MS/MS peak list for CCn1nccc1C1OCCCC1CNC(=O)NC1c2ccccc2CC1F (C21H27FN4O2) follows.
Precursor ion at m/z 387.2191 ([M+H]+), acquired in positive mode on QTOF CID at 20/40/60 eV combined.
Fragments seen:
strong (>30%): 181.1345
medium (5-30%): 109.0769 135.0611 [C9H8F+] 193.1343 236.1402 [C12H18N3O2+] 387.2192 [C21H28FN4O2+]
weak (<5%): 81.0462 115.0552 121.0773 135.0921 [C8H11N2+] 163.1236 [C7H16FN2O+]
CCS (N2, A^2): 188.9
